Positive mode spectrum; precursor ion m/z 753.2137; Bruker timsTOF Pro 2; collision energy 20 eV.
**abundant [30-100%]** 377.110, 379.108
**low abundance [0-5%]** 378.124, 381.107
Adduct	[2M+H]+
Formula	C19H21ClN2O2S
